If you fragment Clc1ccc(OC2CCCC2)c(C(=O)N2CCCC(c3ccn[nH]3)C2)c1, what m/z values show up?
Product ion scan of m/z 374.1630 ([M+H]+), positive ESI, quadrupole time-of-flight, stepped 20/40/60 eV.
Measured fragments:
Peak m/z	height %	Ion
70.0657	4	C4H8N+
81.0452	4	C4H5N2+
83.0609	7	C4H7N2+
99.0000	8	C5H4Cl+
123.0920	9	C7H11N2+
126.9948	9	C6H4ClO+
135.0921	6	C8H11N2+
150.1031	3	C8H12N3+
152.1187	100	C8H14N3+
154.9897	53	C7H4ClO2+
205.0419	7	C12H10ClO+
223.0523	3	C12H12ClO2+
306.1009	70	C15H17ClN3O2+
374.1632	28	C20H25ClN3O2+
CCS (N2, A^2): 188.9
